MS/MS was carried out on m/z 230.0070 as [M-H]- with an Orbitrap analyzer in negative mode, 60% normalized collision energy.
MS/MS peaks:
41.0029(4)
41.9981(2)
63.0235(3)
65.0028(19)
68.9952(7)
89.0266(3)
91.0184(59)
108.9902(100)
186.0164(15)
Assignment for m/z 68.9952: CF3-. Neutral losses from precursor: CO2 (carbon dioxide) to 186.0164. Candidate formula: C9H4F3NO3. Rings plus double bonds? 7. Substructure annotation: carboxylic acid, benzene ring, trifluoromethyl. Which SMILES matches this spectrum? O=C(O)c1ccc2nc(C(F)(F)F)oc2c1. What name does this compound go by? 2-(Trifluoromethyl)-1,3-benzoxazole-6-carboxylic acid.
